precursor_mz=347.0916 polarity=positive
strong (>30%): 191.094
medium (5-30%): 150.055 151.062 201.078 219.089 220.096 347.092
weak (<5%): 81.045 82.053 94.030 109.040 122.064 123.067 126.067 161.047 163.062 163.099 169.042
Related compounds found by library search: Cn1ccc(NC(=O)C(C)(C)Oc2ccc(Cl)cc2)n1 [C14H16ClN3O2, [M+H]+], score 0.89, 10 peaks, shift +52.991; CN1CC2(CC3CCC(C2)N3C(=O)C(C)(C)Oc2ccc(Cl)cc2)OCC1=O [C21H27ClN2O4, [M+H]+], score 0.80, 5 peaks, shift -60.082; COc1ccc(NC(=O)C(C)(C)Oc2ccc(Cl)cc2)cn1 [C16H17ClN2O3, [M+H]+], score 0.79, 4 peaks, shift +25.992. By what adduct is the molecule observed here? [M+H]+. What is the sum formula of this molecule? C16H15ClN4O3. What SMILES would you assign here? CC(C)(Oc1ccc(Cl)cc1)C(=O)Nc1nnc(-c2ccoc2)[nH]1. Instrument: Bruker timsTOF Pro 2. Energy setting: 20/40/60 eV combined. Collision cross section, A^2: 188.3.
